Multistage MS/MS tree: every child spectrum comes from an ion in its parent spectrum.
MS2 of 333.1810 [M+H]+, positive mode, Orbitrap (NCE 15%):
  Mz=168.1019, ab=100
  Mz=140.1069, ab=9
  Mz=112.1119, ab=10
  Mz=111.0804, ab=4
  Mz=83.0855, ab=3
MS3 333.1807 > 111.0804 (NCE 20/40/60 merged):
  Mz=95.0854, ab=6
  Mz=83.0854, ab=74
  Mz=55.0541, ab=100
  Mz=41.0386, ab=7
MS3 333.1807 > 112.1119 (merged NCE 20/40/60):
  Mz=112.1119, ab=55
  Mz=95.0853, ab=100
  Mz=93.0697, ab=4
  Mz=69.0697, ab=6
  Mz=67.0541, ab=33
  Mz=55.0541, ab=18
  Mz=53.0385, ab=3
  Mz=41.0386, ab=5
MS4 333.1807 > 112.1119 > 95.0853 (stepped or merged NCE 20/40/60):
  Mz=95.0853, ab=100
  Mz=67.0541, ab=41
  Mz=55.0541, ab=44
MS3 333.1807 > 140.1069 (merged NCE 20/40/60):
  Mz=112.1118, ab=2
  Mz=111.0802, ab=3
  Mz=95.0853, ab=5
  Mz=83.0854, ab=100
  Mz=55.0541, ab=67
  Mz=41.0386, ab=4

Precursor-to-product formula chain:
C18H25N2O4+ -(C11H14N2O3)-> C7H11O+
C18H25N2O4+ -(C11H11NO4)-> C7H14N+ -(H3N)-> C7H11+
C18H25N2O4+ -(C10H11NO3)-> C8H14NO+
FORMULA	C18H24N2O4
SMILES	c1cc(NC(=O)CNC(=O)C2CCCCC2)cc(C(=O)OCC)c1
